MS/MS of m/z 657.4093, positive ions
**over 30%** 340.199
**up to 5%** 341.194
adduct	[2M+Na]+
neutral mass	317.2103
formula	C18H27N3O2
fragments	340.199 C18H27N3NaO2+
rdbe	7
instrument	Bruker timsTOF Pro 2
collision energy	40 eV
ccs	276.6
